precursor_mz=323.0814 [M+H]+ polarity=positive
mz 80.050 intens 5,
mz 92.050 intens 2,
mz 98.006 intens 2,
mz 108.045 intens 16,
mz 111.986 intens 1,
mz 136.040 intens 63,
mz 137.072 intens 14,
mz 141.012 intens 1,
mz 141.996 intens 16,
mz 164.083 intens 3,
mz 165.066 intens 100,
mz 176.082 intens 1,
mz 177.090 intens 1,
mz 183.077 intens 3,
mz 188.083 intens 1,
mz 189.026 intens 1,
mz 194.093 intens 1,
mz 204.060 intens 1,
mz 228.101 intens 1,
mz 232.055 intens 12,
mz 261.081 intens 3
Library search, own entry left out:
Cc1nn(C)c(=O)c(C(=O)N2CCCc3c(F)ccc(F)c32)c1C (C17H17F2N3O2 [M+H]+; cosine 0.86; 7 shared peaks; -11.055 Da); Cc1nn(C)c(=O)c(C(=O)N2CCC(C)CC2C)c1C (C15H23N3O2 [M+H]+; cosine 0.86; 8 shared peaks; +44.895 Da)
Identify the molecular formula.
C13H14N4O4S
RDB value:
9
Which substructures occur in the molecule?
carboxylic acid; amide; thiazole
Name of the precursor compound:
2-{[(2,5,6-trimethyl-3-oxo-2,3-dihydropyridazin-4-yl)formamido]methyl}-1,3-thiazole-4-carboxylic acid
2D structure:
Cc1nn(C)c(=O)c(C(=O)NCc2nc(C(=O)O)cs2)c1C
MS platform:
Bruker timsTOF Pro 2
Energy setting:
40 eV
Collision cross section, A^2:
167.7
